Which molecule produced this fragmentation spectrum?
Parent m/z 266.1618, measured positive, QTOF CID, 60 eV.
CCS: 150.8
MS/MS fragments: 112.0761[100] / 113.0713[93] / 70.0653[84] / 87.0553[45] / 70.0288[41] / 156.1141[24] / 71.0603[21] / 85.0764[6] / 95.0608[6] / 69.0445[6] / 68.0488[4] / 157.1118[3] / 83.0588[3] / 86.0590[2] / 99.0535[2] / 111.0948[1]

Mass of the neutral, [M+H]+ basis: 266.1618 - 1.0073 = 265.1545 Da
Filtering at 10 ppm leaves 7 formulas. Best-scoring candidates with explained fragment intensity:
C9H20FN5O3 -1.9 ppm, 98%
C12H19N5O2 +2.4 ppm, 99%
C10H24N3O3P -3.8 ppm, 98%
C7H20ClN9 +5.7 ppm, 92%
Final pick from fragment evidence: C12H19N5O2, at +2.4 ppm, RDBE 6.
Interpreting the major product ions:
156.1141 C7H14N3O+, loss of C5H6N2O
113.0713 C5H9N2O+, loss of C7H11N3O
112.0761 C6H10NO+, loss of C6H10N4O
95.0608 C5H7N2+, loss of C7H13N3O2
87.0553 C3H7N2O+, loss of C9H13N3O
85.0764 C4H9N2+, loss of C8H11N3O2
71.0603 C3H7N2+, loss of C9H13N3O2
70.0653 C4H8N+, loss of C8H12N4O2
70.0288 C3H4NO+, loss of C9H16N4O
ID: CC(=O)N1CCN(C(=O)NCCn2ccnc2)CC1  FORMULA: C12H19N5O2
